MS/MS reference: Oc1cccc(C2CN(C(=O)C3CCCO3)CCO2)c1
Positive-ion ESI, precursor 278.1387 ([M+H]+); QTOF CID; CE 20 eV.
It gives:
m/z:180.1024, I:100
m/z:278.1390, I:62
m/z:71.0498, I:23
m/z:260.1288, I:9
m/z:162.0918, I:7
m/z:250.1446, I:6
m/z:143.0705, I:3
m/z:164.1081, I:2
